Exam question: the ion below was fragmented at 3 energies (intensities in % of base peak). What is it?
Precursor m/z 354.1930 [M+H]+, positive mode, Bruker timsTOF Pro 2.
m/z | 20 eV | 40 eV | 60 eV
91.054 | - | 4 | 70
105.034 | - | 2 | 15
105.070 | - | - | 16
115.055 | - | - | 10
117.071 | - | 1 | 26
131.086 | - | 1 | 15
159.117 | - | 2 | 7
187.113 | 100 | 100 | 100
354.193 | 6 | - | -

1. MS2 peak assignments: 187.113 C13H15O+, 131.086 C10H11+, 117.071 C9H9+, 105.070 C8H9+, 105.034 C7H5O+, 91.054 C7H7+
2. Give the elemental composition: C19H23N5O2
3. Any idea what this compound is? 1-[1-(4-cyclohexylbenzoyl)azetidin-3-yl]-1H-1,2,3-triazole-4-carboxamide
4. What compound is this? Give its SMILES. O=C(c1ccc(C2CCCCC2)cc1)N1CC(n2cc(C(N)=O)nn2)C1
